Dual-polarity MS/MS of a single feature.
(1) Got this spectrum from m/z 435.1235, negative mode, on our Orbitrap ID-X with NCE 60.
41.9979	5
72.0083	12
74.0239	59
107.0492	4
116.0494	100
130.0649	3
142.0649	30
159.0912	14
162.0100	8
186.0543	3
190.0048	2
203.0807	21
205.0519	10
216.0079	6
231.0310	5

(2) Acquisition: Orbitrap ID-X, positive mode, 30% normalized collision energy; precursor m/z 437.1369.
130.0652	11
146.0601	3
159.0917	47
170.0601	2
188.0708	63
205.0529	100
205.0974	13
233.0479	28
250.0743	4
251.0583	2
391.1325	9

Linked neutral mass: 436.1308 from 435.1235 as [M-H]-, 436.1296 from 437.1369 as [M+H]+
Which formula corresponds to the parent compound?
C23H21ClN4O3
Annotated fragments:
from the [M-H]- precursor, 41.9979 CNO-
Elucidated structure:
Cc1[nH]nc(-c2ccc(Cl)cc2)c1CC(=O)NC(Cc1c[nH]c2ccccc12)C(=O)O
